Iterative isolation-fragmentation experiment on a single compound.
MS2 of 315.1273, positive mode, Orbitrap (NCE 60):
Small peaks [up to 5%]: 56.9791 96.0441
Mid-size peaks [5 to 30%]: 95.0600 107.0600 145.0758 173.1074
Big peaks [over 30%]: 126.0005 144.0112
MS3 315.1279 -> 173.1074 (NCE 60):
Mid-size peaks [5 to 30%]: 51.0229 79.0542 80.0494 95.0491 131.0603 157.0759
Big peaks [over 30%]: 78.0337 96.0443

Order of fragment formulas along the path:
C16H19N4OS+ -(C5H6N2OS)-> C11H13N2+
ADDUCT: [M+H]+
FORMULA: C16H18N4OS
SMILES: N1(C(=O)c2csc(C)n2)CCC2CN(c3ccccn3)CC21
